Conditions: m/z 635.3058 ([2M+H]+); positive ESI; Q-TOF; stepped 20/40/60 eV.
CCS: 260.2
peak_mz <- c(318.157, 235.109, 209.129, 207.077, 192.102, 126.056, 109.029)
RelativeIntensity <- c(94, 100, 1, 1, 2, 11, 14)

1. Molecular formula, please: C15H19N5O3
2. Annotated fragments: 318.157 C15H20N5O3+, 235.109 C12H15N2O3+, 126.056 C6H8NO2+, 109.029 C6H5O2+
3. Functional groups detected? amide, urea, piperidine, furan, pyrazole
4. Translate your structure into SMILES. C1CN(C(=O)Nc2cn[nH]c2)CCC1NC(=O)c1ccc(C)o1
